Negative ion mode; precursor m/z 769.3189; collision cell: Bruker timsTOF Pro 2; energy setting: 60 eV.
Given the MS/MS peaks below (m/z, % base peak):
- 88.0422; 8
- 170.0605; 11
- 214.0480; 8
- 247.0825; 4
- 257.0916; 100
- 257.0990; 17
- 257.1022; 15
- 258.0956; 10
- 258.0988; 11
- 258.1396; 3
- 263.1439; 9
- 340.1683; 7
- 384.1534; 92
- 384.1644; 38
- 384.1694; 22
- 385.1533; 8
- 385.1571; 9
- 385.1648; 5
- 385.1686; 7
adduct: [2M-H]-
formula: C20H23N3O5
fragments: 340.1683 C19H22N3O3-; 257.0916 C14H13N2O3-; 170.0605 C11H8NO-; 88.0422 C3H6NO2-
smiles: CN(CC(=O)O)CC1CN(C(=O)c2ccc(Oc3cccnc3)cc2)CCO1
